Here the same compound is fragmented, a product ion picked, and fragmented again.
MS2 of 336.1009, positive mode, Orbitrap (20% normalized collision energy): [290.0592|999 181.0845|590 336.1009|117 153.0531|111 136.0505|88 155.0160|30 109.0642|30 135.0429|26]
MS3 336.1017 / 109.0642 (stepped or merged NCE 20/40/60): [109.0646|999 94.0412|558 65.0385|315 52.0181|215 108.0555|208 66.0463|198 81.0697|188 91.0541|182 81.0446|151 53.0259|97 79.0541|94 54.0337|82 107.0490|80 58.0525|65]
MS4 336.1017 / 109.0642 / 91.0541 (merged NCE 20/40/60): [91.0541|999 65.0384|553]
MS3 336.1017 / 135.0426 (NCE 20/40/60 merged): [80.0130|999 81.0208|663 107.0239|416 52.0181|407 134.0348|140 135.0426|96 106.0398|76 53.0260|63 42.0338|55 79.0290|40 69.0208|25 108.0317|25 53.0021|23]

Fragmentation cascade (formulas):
C15H18N3O4S+, minus C9H13O3S gives C6H5N3O+
In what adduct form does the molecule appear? [M+H]+
Which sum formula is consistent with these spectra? C15H17N3O4S
Putative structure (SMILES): c1(C(=O)OCC)cnn2c1N(S(=O)(=O)c1cccc(C)c1)CC2
